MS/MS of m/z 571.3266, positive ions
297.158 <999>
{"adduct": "[2M+Na]+", "formula": "C16H22N2O2", "fragments": "297.158 C16H22N2NaO2+", "instrument": "Bruker timsTOF Pro 2", "collision_energy": "40 eV", "ccs": "234.9"}
